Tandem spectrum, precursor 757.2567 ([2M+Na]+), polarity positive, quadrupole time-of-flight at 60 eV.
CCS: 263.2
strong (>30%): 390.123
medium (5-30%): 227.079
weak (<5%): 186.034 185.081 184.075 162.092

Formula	C20H18FN3O3
Groups	amide; benzene ring; aryl fluoride
Smiles	CC(=O)Nc1cccc(C(C)NC(=O)c2cc(-c3ccccc3F)on2)c1
